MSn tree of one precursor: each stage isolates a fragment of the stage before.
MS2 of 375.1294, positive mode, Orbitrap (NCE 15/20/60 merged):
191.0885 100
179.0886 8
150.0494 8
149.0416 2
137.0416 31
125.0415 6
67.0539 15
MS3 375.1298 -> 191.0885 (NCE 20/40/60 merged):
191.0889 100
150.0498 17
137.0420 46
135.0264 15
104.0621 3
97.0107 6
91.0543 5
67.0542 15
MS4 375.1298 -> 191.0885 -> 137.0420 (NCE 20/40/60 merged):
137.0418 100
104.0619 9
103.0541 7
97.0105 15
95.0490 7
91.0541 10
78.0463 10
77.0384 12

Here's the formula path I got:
C20H24ClN2OS+ -(C8H9ClN2O)-> C12H15S+ -(C4H6)-> C8H9S+
- Adduct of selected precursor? [M+H-H2O]+
- Write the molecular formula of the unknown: C20H25ClN2O2S
- Enter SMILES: CC(O)c1ccc(C2(CNC(=O)NCc3ccc(Cl)cc3)CCCC2)s1
